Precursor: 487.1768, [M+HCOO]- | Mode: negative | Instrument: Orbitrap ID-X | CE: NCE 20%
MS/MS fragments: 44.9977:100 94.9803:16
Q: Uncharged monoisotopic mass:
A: 442.1787
Q: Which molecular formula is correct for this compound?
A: C21H26N6O3S
Q: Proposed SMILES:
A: COc1ccccc1S(=O)(=O)N1CCCN(c2ccc3nnc(C4CCC4)n3n2)CC1
